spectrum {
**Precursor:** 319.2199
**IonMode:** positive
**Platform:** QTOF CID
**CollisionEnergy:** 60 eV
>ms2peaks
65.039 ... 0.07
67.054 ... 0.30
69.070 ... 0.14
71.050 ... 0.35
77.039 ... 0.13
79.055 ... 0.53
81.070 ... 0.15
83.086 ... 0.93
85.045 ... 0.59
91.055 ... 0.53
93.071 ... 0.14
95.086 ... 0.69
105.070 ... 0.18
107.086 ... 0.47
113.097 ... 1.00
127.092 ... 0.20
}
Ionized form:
[M+H]+
Elemental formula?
C16H28F2N2O2
Compound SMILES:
CC1COCCC1CNC(=O)NC(C)C1CCC(F)(F)CC1
